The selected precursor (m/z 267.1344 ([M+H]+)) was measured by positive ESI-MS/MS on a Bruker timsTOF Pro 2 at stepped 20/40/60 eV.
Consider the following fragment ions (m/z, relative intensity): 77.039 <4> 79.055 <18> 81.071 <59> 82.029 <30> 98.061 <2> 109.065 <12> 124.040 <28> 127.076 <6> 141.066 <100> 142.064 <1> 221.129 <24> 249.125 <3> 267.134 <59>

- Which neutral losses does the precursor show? CH2O2 (formic acid (or H2O + CO)) to 221.129
- Candidate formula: C13H18N2O4
- Groups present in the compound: carboxylic acid; amide
- Any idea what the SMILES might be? Cc1noc(C)c1C(=O)NC1CCC(C(=O)O)CC1
